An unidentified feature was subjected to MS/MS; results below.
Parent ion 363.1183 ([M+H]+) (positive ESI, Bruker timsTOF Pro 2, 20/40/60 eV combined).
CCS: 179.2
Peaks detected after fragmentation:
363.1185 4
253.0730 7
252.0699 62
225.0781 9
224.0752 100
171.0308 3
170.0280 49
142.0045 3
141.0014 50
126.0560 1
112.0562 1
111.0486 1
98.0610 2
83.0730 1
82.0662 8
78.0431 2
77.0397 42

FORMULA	C18H19FN2O3S
SMILES	c1cccc(F)c1NC(=O)C1CCN(S(=O)(=O)c2ccccc2)CC1
